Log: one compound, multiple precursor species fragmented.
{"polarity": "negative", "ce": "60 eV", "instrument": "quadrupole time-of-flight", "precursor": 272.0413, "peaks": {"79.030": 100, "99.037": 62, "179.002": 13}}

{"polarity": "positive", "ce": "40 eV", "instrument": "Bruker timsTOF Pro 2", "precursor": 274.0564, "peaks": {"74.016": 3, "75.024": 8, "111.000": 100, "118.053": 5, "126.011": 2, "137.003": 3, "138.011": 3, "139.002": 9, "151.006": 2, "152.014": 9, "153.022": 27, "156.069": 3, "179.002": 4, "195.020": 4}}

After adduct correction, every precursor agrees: 273.0486 from 272.0413 as [M-H]-, 273.0491 from 274.0564 as [M+H]+.
FORMULA: C11H10ClF2N3O
FRAGMENTS: from the [M+H]+ precursor, 195.020 C8H6ClN3O+, 179.002 C8H4ClN2O+, 153.022 C7H6ClN2+, 111.000 C6H4Cl+
SMILES: CC(F)(F)CNc1nnc(-c2cccc(Cl)c2)o1
